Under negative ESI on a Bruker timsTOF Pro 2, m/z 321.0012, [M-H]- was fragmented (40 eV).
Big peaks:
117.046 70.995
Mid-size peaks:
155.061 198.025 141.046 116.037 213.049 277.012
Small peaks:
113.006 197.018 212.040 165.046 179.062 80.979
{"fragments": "277.012 C12H9N2O2S2-; 117.046 C7H5N2-; 113.006 C5H5OS-", "neutral_losses": "CO2 (carbon dioxide) to 277.012", "formula": "C13H10N2O4S2", "name": "5-[(3-cyanophenyl)sulfamoyl]-3-methylthiophene-2-carboxylic acid", "smiles": "Cc1cc(S(=O)(=O)Nc2cccc(C#N)c2)sc1C(=O)O"}
